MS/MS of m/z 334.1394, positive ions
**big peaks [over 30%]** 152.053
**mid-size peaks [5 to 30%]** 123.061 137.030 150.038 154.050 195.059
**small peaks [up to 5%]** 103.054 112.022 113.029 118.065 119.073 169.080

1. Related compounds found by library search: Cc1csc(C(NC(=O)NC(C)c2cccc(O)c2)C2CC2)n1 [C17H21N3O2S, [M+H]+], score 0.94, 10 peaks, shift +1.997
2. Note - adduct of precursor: [M+H]+
3. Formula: C17H20FN3OS
4. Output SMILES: Cc1csc(C(NC(=O)NC(C)c2ccc(F)cc2)C2CC2)n1
5. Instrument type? Bruker timsTOF Pro 2
6. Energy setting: 20/40/60 eV combined
7. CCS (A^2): 175.6
